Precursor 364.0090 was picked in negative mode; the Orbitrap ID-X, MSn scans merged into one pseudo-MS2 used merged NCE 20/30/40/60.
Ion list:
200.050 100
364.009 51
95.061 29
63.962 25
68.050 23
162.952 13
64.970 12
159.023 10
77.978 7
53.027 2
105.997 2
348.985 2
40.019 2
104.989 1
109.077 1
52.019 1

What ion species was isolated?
[M-H]-
Uncharged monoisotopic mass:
365.0168
Formula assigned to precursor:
C13H13Cl2FN3O2S-
Peak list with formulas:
200.050 C7H10N3O2S-, 162.952 C6H2Cl2F-, 95.061 C5H7N2-, 64.970 HO2S-, 63.962 O2S-
What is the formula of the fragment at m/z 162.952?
C6H2Cl2F-
Product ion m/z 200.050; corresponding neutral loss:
C6H3Cl2F
From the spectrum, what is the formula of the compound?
C13H14Cl2FN3O2S
Compute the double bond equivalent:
7
Which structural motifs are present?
sulfonamide, benzene ring, pyrazole, aryl fluoride, aryl chloride
Resolved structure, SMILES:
Cc1cnn(C)c1S(=O)(=O)NC(C)c1cc(F)c(Cl)cc1Cl
